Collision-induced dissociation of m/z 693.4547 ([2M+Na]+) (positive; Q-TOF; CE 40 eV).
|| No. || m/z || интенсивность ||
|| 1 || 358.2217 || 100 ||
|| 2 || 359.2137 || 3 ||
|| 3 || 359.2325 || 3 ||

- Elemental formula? C17H29N5O2
